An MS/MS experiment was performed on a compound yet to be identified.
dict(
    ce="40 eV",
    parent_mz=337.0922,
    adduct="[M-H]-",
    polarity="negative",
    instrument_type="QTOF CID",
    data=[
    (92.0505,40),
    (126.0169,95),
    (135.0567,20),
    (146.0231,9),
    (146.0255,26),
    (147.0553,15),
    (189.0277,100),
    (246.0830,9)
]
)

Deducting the [M-H]- adduct from the precursor gives 337.0922 + 1.0073 = 338.0995 Da.
89 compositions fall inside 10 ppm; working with C15H13F3N4O2 (+1.2 ppm; RDBE 10).
Main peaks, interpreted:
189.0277 C7H4F3N2O-, loss of C8H8N2O
147.0553 C8H7N2O-, loss of C7H5F3N2O
146.0231 C6H3F3N-, loss of C9H9N3O2
135.0567 C7H7N2O-, loss of C8H5F3N2O
92.0505 C6H6N-, loss of C9H6F3N3O2
Annotated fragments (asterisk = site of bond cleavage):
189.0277 *NC(=O)c1ccc(C(F)(F)F)cn1
147.0553 *Cc1ccc(NC(N)=O)cc1
146.0231 *c1ccc(C(F)(F)F)cn1
135.0567 *c1ccc(NC(N)=O)cc1
Formula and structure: C15H13F3N4O2; NC(=O)Nc1ccc(CNC(=O)c2ccc(C(F)(F)F)cn2)cc1
